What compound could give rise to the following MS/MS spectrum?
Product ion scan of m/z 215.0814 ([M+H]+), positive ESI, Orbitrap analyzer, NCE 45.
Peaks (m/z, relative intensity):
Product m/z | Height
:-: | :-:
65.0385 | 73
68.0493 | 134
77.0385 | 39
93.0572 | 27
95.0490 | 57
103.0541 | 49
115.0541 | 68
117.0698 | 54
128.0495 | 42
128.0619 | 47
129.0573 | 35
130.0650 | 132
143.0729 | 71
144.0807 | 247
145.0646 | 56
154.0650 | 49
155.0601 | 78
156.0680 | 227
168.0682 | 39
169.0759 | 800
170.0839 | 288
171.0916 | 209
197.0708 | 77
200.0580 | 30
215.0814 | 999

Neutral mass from [M+H]+: 215.0814 - 1.0073 = 214.0741 Da.
5 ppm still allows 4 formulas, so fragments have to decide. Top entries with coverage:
C12H10N2O2 -0.5 ppm, 100%
C9H14ClF3 +2.4 ppm, 0%
C7H11ClN6 +3.5 ppm, 9%
C7H13F3N2S -4.8 ppm, 5%
The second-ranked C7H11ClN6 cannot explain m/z 169.0759, whereas C12H10N2O2 assigns it as C11H9N2+.
Fragment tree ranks C12H10N2O2 first (-0.5 ppm, RDBE 9).
Peak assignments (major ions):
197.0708 C12H9N2O+, loss of water (H2O)
171.0916 C11H11N2+, loss of carbon dioxide (CO2)
170.0839 C11H10N2+, loss of CHO2
169.0759 C11H9N2+, loss of formic acid (or H2O + CO) (CH2O2)
168.0682 C11H8N2+, loss of CH3O2
156.0680 C10H8N2+, loss of C2H3O2
155.0601 C10H7N2+, loss of C2H4O2
154.0650 C11H8N+, loss of CH3NO2
95.0490 C6H7O+, loss of C6H4N2O
Substructures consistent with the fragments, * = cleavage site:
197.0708 *C(=O)c1ccc(-c2ccc(C)nn2)cc1
171.0916 *c1ccc(-c2ccc(C)nn2)cc1
170.0839 *c1ccc(-c2ccc(C)nn2)cc1
169.0759 *c1ccc(-c2ccc(C)nn2)cc1
Result: 4-(6-METHYLPYRIDAZIN-3-YL)BENZOIC ACID | C12H10N2O2 | Cc1ccc(-c2ccc(C(=O)O)cc2)nn1
